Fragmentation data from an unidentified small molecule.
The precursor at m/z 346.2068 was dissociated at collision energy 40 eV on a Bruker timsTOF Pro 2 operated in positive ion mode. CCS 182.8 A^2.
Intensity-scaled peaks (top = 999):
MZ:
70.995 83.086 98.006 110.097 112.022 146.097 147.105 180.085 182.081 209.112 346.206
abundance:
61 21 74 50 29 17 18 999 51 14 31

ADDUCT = [M+H]+
FORMULA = C18H27N5S
RDBE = 8
GROUPS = secondary amine, thiazole
SMILES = Cc1nnc2n1CC(CNCc1csc(C3CCCCC3)n1)CC2
